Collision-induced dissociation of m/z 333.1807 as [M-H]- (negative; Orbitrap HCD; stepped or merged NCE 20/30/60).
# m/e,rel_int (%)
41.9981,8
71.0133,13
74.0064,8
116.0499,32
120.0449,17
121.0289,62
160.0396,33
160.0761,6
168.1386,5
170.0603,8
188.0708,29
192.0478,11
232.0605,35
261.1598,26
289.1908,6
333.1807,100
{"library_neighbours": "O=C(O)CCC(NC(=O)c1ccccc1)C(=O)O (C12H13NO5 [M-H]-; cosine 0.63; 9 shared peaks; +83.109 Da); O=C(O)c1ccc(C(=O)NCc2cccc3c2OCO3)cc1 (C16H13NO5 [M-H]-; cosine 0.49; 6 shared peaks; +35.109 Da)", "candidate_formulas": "C19H27FN2S (+0.2 ppm), C16H25F3N2O2 (+3.5 ppm), C18H26N2O4 (-3.8 ppm); 13 CHNOPSFCl formulas within 5 ppm", "formula": "C18H26N2O4", "fragments": "261.1598 C15H21N2O2-, 232.0605 C12H10NO4-, 188.0708 C11H10NO2-, 160.0396 C9H6NO2-, 116.0499 C8H6N-", "smiles": "CCCN(CCC)C(=O)C(CCC(=O)O)NC(=O)c1ccccc1", "name": "proglumide"}
